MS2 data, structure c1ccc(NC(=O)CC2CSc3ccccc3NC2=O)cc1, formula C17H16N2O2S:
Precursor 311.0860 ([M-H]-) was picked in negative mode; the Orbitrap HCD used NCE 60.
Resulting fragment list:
{92.0500, 120} [C6H6N-]
{124.0220, 999} [C6H6NS-]
{134.0064, 160} [C7H4NS-]
{186.0553, 44} [C11H8NO2-]
